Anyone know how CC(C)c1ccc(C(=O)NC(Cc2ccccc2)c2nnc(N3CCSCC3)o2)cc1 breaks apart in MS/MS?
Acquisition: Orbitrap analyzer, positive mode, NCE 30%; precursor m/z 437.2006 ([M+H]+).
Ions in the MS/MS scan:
MZ = [46.0649,91.0538,104.0522,130.0317,147.0800,170.0378,172.0536,266.1544,274.1010,437.1975]
h = [20,2,4,7,100,4,4,2,94,2]
ann = ["","C7H7+","C4H10NS+","","C10H11O+","C6H8N3OS+","C6H10N3OS+","C18H20NO+","C14H16N3OS+",""]
